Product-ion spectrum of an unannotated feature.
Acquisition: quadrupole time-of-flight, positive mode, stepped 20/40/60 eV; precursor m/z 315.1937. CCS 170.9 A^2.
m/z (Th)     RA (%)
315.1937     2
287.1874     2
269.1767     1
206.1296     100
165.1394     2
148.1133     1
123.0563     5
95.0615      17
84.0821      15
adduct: [M+H]+
neutral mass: 314.1855
precursor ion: C16H23N6O+
formula: C16H22N6O
groups: amide, pyrrolidine, pyrazole
smiles: Cn1ccc(CC(=O)N2CCCC2Cn2cc(C3CC3)nn2)n1
